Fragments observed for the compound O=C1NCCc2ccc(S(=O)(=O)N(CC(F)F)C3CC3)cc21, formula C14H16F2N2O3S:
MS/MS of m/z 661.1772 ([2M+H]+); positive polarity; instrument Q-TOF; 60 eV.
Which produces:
73.0460	2
100.0558	3
118.0658	7
120.0631	13
146.0605	100
212.0376	3
Ion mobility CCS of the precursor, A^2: 235.8
